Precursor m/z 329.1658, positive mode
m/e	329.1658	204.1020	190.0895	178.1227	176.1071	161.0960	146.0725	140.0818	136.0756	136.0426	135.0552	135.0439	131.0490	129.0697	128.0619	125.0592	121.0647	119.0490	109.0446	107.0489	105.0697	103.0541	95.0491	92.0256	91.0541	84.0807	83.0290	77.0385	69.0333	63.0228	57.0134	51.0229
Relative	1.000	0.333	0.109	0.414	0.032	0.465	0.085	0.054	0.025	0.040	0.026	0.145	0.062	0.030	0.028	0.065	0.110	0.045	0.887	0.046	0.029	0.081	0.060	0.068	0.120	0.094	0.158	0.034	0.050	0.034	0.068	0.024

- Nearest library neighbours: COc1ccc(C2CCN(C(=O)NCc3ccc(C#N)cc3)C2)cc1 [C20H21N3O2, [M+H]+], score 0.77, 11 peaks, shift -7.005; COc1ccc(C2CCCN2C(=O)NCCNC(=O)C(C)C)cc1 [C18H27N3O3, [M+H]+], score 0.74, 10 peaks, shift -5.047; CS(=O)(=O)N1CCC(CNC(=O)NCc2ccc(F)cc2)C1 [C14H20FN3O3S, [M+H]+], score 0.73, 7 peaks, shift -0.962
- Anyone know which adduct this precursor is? [M+H]+
- Possible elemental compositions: C19H21FN2O2 (-0.6 ppm), C10H24N4O8 (-2.7 ppm), C15H30Cl2O3 (+4.0 ppm); 22 CHNOPSFCl formulas within 5 ppm
- Elemental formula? C19H21FN2O2
- Product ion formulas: 204.1020 C12H14NO2+, 190.0895 C11H11FN2+, 178.1227 C11H16NO+, 161.0960 C11H13O+, 146.0725 C10H10O+, 121.0647 C8H9O+, 109.0446 C7H6F+, 91.0541 C7H7+
- Annotation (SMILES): COc1ccc(C2CCN(C(=O)NCc3ccc(F)cc3)C2)cc1
- Instrument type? Orbitrap ID-X, MSn scans merged into one pseudo-MS2
- CE: NCE 20/30/40/60 merged
